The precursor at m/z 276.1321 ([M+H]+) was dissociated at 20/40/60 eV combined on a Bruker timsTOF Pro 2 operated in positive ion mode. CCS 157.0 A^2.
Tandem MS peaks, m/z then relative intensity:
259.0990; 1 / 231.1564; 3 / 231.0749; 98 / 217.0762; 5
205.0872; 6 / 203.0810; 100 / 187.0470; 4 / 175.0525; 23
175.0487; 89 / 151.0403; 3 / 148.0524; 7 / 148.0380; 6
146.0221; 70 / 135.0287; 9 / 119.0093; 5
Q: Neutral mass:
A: 275.1245
Q: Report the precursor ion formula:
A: C12H17F3N3O+
Q: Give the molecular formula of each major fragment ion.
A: 231.0749 C10H10F3N2O+; 203.0810 C9H10F3N2+; 187.0470 C8H6F3N2+; 175.0487 C7H6F3N2+; 148.0380 C6H5F3N+; 146.0221 C6H3F3N+
Q: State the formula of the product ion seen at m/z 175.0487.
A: C7H6F3N2+
Q: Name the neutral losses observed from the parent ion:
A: C2H7N (dimethylamine or ethylamine) to 231.0749
Q: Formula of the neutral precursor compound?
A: C12H16F3N3O
Q: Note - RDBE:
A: 5
Q: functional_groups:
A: amide, aniline nitrogen, pyridine, trifluoromethyl
Q: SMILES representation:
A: CCNC(=O)CN(CC)c1cc(C(F)(F)F)ccn1
